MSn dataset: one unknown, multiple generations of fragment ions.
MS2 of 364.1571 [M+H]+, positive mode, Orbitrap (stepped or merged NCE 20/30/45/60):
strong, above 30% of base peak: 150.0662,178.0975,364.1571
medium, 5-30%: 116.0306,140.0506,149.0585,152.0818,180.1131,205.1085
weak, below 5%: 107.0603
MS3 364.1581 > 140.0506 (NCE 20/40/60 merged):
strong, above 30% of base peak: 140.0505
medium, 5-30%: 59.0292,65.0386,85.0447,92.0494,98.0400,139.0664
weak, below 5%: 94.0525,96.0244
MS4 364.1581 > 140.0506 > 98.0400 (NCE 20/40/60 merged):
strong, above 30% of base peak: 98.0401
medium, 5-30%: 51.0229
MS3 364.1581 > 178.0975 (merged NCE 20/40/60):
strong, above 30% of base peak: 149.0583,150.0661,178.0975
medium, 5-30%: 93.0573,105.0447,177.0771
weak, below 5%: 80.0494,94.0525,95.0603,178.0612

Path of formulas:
C17H20F2N5O2+ -(C8H8F2N2O)-> C9H12N3O+
Formula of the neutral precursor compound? C17H19F2N5O2. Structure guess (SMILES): CCn1nc2c(cc1=O)CN(C(=O)NC(C)c1c(F)cncc1F)CC2.
